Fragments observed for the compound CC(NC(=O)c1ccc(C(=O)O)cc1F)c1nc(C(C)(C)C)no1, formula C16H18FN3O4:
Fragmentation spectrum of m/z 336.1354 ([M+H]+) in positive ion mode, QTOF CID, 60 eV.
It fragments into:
77.0389	3	C6H5+
79.0549	3
83.0294	73
103.0535	3
105.0709	9
111.0246	8	C6H4FO+
121.0772	2
139.0194	32	C7H4FO2+
167.0151	100	C8H4FO3+
CCS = 180.5
